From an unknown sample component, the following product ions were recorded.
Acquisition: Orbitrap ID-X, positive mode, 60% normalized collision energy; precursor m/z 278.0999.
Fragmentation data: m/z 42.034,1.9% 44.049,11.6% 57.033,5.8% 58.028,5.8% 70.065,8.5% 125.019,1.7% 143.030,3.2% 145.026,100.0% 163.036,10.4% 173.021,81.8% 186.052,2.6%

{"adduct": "[M+H]+", "neutral_mass": "277.0926", "formula": "C12H14F3NO3", "groups": "amide; alcohol; benzene ring; aryl fluoride", "smiles": "CN(CC(O)CO)C(=O)c1ccc(C(F)F)c(F)c1"}
